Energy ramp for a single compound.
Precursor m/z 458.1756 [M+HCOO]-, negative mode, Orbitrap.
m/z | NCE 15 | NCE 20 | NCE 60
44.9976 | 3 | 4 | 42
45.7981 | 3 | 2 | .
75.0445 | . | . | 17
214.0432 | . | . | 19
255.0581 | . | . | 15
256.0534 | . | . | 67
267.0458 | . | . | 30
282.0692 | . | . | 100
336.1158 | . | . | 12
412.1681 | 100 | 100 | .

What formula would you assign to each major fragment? 412.1681 C22H26N3O3S-, 75.0445 C3H7O2-. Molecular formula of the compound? C22H27N3O3S. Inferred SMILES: COCCOC1CCC(Nc2cc(=O)n(C)c3ccc(-c4cncs4)cc23)CC1. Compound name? CD38 inhibitor 1.
